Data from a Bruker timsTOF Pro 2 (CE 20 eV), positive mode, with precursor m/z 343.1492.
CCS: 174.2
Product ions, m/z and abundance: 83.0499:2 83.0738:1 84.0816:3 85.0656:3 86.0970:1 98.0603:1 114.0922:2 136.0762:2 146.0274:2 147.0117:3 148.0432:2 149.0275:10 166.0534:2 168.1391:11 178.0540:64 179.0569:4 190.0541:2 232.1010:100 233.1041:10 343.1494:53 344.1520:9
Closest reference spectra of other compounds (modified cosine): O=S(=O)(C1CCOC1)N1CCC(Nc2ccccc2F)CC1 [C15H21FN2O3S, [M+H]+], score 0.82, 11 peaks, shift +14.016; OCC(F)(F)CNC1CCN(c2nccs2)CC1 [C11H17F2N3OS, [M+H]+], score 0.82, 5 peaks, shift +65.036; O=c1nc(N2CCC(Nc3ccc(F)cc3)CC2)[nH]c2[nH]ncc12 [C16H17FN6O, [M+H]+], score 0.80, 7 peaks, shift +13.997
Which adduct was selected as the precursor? [M+H]+
Which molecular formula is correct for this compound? C16H23FN2O3S
Which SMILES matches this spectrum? O=S(=O)(CC1CCCO1)N1CCC(Nc2ccccc2F)CC1
